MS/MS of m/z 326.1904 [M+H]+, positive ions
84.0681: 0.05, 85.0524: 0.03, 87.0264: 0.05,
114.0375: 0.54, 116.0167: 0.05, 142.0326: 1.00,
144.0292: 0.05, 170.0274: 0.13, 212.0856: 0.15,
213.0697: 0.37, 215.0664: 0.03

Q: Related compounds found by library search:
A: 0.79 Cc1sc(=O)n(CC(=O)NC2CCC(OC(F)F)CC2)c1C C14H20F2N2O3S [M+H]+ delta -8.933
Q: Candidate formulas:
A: C16H27N3O2S (+2.2 ppm), C14H32NO3PS (-2.9 ppm), C15H32ClNO2S (-3.4 ppm); 26 CHNOPSFCl formulas within 10 ppm
Q: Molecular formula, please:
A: C16H27N3O2S
Q: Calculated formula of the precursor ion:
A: C16H28N3O2S+
Q: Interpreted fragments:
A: 213.0697 C9H13N2O2S+; 212.0856 C9H14N3OS+; 170.0274 C7H8NO2S+; 142.0326 C6H8NOS+; 116.0167 C4H6NOS+; 114.0375 C5H8NS+; 84.0681 C4H8N2+
Q: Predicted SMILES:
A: Cc1sc(=O)n(CC(=O)NCCNC2CCCCCC2)c1C
Q: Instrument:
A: Bruker timsTOF Pro 2
Q: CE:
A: 40 eV
Q: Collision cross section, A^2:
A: 176.8
